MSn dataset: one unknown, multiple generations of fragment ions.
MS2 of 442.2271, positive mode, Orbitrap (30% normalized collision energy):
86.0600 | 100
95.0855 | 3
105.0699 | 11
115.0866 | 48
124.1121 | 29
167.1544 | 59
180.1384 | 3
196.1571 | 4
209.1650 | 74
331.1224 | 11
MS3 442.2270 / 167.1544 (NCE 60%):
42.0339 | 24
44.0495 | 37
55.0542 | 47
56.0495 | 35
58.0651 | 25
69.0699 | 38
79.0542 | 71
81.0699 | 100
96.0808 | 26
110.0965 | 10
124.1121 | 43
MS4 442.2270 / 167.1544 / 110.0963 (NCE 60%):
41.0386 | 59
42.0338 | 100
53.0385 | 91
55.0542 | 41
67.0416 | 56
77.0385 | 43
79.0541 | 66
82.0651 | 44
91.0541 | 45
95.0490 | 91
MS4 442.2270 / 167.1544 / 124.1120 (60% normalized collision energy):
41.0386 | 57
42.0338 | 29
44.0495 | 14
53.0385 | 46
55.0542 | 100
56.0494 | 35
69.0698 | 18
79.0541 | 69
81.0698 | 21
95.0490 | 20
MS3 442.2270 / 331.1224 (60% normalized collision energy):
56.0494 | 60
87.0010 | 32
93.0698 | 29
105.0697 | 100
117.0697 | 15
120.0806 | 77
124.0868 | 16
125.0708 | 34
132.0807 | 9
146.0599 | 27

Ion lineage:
C23H32N5O2S+, minus C13H13N3O2S gives C10H19N2+, minus C3H7N gives C7H12N+
C23H32N5O2S+, minus C13H13N3O2S gives C10H19N2+, minus C2H5N gives C8H14N+
C23H32N5O2S+, minus C7H13N gives C16H19N4O2S+
1. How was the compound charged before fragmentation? [M+H]+
2. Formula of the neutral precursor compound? C23H31N5O2S
3. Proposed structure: c1(C(=O)NCc2ccc(C)cc2)nnc(CN2CCN(C(C)=O)C3(CCCCC3)C2)s1
